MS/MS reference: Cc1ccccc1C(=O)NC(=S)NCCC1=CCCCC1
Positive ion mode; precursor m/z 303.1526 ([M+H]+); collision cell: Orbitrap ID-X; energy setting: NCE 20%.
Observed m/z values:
67.0541 107 C5H7+
109.1011 244 C8H13+
119.0491 699 C8H7O+
136.0756 268 C8H10NO+
195.0587 667 C9H11N2OS+
207.0589 44 C10H11N2OS+
225.0106 39
303.1528 999 C17H23N2OS+
